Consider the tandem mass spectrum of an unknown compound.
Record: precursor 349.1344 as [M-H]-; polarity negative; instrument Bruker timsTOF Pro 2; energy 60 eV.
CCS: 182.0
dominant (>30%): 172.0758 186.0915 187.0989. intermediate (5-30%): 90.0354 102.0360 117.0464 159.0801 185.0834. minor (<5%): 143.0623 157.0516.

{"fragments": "187.0989 C10H11N4-; 185.0834 C10H9N4-; 157.0516 C8H5N4-; 90.0354 C6H4N-", "formula": "C16H22N4O3S", "rdbe": "8", "smiles": "C1CCCC(CS(=O)(=O)Nc2ccccc2-c2nc(CC)n[nH]2)O1"}
